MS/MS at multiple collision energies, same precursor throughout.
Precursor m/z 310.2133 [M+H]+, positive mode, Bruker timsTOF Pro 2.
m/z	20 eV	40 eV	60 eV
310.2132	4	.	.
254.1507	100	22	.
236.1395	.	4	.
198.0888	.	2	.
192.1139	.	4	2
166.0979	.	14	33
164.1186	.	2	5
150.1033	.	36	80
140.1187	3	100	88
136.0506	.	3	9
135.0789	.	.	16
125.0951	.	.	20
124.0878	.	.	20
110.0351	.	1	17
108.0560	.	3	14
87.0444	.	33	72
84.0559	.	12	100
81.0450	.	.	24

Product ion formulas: 254.1507 C12H20N3O3+; 166.0979 C8H12N3O+; 150.1033 C8H12N3+; 140.1187 C7H14N3+; 87.0444 C4H7O2+
Which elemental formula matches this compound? C16H27N3O3
What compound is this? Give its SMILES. CC(C)(C)c1cc(NC(=O)C2COCCO2)n(C(C)(C)C)n1
Any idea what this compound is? N-(1,3-di-tert-butyl-1H-pyrazol-5-yl)-1,4-dioxane-2-carboxamide
